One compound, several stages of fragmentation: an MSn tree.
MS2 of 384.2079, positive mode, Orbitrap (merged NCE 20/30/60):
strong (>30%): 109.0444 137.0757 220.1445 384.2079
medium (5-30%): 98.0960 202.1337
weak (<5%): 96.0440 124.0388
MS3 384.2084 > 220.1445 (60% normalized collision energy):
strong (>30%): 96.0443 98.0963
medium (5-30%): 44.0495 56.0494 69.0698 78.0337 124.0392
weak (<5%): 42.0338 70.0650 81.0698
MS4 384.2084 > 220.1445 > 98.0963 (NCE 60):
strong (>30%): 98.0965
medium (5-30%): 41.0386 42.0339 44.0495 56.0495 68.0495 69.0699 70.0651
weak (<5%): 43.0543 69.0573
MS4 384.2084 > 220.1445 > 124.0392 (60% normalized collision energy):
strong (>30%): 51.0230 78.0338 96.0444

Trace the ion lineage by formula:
C22H27FN3O2+ -(C10H9FO)-> C12H18N3O+ -(C6H6N2O)-> C6H12N+
1. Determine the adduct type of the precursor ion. [M+H]+
2. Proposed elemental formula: C22H26FN3O2
3. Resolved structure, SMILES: CC(C)(C(=O)N1CCC(CNC(=O)c2ccccn2)CC1)c1ccc(F)cc1
